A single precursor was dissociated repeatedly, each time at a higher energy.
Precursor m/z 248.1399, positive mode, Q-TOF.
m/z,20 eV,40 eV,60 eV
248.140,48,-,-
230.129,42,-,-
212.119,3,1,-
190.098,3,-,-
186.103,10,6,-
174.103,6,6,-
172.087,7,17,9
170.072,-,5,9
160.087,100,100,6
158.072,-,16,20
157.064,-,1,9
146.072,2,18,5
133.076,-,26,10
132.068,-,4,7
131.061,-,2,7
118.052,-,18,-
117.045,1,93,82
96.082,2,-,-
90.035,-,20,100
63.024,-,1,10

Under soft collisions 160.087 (C9H10N3+) leads; under hard collisions 90.035 (C6H4N+) leads.
{"adduct": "[M+H]+", "fragments": "230.129 C13H16N3O+; 172.087 C10H10N3+; 160.087 C9H10N3+; 158.072 C9H8N3+; 146.072 C8H8N3+; 133.076 C8H9N2+; 117.045 C7H5N2+; 90.035 C6H4N+", "formula": "C13H17N3O2", "smiles": "c1(N2CCOC(C(C)O)C2)ccc(C#N)c(C)n1"}
